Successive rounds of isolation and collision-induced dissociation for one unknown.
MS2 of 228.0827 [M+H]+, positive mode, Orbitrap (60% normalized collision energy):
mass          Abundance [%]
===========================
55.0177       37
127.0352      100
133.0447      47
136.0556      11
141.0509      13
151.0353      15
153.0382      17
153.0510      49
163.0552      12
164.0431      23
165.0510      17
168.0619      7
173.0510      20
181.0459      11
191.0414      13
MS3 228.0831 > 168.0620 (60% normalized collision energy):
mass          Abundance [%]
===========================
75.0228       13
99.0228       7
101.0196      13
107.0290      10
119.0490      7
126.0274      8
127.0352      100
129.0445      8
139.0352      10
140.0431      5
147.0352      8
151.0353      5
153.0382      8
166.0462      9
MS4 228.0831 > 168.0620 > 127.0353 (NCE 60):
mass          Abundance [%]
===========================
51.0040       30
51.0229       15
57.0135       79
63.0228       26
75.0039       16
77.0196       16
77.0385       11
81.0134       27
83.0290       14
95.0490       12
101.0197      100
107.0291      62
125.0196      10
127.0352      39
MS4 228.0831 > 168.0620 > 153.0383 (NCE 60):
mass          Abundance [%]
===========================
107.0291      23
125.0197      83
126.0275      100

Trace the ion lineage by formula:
C11H12F2NO2+ -(C2H4O2)-> C9H8F2N+ -(C2H3N)-> C7H5F2+
C11H12F2NO2+ -(C2H4O2)-> C9H8F2N+ -(CH3)-> C8H5F2N+
{"formula": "C11H11F2NO2", "smiles": "O=C(O)C1CNCC1c1ccc(F)cc1F", "name": "(3S,4R)-4-(2,4-DIFLUOROPHENYL)PYRROLIDINE-3-CARBOXYLIC ACID"}
